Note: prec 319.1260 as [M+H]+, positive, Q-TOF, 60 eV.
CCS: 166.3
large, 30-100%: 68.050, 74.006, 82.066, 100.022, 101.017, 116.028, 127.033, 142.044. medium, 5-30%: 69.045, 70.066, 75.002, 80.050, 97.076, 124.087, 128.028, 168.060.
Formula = C12H22N4O2S2
Smiles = CCCS(=O)(=O)CCN1CCN(c2nc(C)ns2)CC1
